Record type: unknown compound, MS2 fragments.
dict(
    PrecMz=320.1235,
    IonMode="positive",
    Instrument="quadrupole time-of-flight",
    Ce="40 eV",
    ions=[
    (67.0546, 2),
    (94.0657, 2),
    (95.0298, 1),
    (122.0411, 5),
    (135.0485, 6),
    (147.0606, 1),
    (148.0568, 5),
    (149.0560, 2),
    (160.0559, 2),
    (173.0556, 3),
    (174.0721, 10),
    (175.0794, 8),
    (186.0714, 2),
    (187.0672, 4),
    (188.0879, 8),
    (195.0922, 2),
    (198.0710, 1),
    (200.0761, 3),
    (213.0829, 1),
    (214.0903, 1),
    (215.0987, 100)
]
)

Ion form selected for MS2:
[M+H]+
Product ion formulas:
215.0987 C13H12FN2+; 187.0672 C11H8FN2+
What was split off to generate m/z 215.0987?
C3H7NOS
Candidate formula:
C16H18FN3OS
RDB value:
9
Name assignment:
3-({[1-(4-fluorophenyl)-1H,4H,5H,6H-cyclopenta[c]pyrazol-3-yl]methyl}sulfanyl)propanamide
Output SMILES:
NC(=O)CCSCc1nn(-c2ccc(F)cc2)c2c1CCC2
